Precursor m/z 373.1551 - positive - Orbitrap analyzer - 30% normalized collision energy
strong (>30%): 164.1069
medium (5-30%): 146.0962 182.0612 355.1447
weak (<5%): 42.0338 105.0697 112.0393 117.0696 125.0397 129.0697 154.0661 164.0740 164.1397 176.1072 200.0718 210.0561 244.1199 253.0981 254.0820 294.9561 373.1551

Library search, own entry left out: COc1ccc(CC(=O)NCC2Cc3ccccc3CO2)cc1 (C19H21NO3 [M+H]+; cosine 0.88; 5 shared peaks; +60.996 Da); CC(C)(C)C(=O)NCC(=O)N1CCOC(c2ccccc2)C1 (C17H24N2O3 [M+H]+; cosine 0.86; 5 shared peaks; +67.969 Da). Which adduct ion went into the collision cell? [M+H]+. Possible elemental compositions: C20H21FN2O4 (-1.9 ppm), C20H24ClF3O (+2.8 ppm), C22H25ClO3 (-3.8 ppm); 49 CHNOPSFCl formulas within 5 ppm. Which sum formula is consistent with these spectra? C20H21FN2O4. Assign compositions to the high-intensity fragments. 355.1447 C20H20FN2O3+, 182.0612 C9H9FNO2+, 164.1069 C10H14NO+, 146.0962 C10H12N+, 42.0338 C2H4N+. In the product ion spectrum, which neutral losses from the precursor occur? H2O (water) to 355.1447. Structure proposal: O=C(COc1ccc(F)cc1)NCC(=O)N1CCOC(c2ccccc2)C1.
